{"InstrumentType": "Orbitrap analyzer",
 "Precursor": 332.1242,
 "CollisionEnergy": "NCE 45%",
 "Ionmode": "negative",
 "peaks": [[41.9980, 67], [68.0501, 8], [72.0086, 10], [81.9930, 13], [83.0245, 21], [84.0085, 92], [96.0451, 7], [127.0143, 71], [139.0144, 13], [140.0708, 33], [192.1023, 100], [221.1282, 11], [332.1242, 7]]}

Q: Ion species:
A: [M-H]-
Q: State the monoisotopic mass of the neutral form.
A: 333.1325
Q: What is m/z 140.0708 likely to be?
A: C7H10NO2-
Q: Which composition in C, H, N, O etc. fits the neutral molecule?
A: C16H19N3O5
Q: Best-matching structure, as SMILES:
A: O=C(NC1C2CN(C(=O)c3coc(=O)[nH]3)CC21)C1CC2CCC1O2
